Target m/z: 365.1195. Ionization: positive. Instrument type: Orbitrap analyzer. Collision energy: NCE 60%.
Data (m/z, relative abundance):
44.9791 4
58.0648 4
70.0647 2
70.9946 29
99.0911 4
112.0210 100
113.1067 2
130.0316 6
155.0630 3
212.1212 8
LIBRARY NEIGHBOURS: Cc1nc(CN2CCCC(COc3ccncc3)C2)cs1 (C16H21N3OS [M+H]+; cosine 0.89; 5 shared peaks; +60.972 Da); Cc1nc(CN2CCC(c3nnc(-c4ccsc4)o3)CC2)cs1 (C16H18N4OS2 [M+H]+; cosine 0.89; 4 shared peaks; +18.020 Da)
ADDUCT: [M+H]+
CANDIDATE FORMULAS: C16H23Cl2FN2O2 (+0.4 ppm), C17H21ClN4OS (-0.6 ppm), C11H20ClF3N4O4 (-0.8 ppm), C14H21F5O3S (-2.6 ppm), C10H17F5N6OS (+4.8 ppm); 59 CHNOPSFCl formulas within 5 ppm
FORMULA: C17H21ClN4OS
FRAGMENTS: 212.1212 C10H18N3S+; 112.0210 C5H6NS+; 58.0648 C3H8N+
GROUPS: tertiary amine, urea, benzene ring, thiazole, aryl chloride
SMILES: Cc1nc(CN2CCCN(C(=O)Nc3cccc(Cl)c3)CC2)cs1
